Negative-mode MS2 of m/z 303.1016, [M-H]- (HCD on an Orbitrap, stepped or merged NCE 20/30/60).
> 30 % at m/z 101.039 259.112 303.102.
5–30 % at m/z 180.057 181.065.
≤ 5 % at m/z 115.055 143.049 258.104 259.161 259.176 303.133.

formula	C20H16O3
precursor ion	C20H15O3-
name	2-benzyl-1-hydroxy-5,6-dihydro-3H-benzo[f]chromen-3-one
smiles	C1Cc2ccccc2-c2c1oc(=O)c(Cc1ccccc1)c2O
